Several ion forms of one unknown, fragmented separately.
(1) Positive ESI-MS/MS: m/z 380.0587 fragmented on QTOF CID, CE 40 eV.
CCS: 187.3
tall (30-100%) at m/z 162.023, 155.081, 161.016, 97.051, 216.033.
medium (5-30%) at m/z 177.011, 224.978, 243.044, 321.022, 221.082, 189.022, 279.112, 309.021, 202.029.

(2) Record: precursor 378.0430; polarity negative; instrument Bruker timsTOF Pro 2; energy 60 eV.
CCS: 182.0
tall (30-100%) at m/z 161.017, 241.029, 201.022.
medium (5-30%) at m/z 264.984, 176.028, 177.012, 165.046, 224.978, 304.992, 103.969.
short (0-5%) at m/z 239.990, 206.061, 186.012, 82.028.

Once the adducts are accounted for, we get 379.0514 from 380.0587 as [M+H]+, 379.0503 from 378.0430 as [M-H]-.
formula	C15H14ClN5O3S
fragments	from the [M-H]- precursor, 304.992 C12H6ClN4O2S-, 239.990 C10H7ClNO2S-, 224.978 C10H6ClO2S-, 161.017 C10H6Cl-
smiles	c1(Cl)ccc(S(=O)(=O)Nc2ncn(CC(=O)NC)n2)c2ccccc12
